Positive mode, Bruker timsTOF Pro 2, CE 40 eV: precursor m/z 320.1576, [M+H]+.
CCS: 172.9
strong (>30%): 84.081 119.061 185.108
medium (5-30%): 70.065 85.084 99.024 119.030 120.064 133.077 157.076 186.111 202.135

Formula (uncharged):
C17H19F2N3O
Please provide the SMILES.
CC1C(C(=O)N2CCCCC2c2nc3ccccc3[nH]2)C1(F)F
